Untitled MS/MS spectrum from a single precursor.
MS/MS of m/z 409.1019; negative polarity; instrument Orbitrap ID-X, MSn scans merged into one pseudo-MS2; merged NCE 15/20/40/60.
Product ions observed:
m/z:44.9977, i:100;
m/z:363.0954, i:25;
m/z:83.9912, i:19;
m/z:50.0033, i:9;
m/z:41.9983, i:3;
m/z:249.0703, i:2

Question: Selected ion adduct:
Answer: [M+HCOO]-
Question: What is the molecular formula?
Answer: C16H20N4O2S2
Question: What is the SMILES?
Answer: O=C(NCc1nccs1)C1CCC(C(=O)NCc2nccs2)CC1
